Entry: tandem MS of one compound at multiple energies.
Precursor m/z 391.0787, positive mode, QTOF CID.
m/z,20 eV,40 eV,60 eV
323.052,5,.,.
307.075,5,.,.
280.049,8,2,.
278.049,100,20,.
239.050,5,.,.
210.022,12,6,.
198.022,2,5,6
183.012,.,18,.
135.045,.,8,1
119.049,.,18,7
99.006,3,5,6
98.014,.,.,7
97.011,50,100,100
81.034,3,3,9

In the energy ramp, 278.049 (C13H12NO4S+) starts as the base peak and 97.011 (C5H5S+) ends as it.
- So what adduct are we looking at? [M+H]+
- Formula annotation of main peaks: 278.049 C13H12NO4S+, 210.022 C9H8NO3S+, 183.012 C8H7O3S+, 119.049 C8H7O+, 97.011 C5H5S+
- Formula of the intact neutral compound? C18H18N2O4S2
- Candidate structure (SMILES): Cc1ccc(S(=O)(=O)NCc2ccco2)cc1C(=O)NCc1cccs1
- Which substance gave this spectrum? 5-{[(furan-2-yl)methyl]sulfamoyl}-2-methyl-N-[(thiophen-2-yl)methyl]benzamide
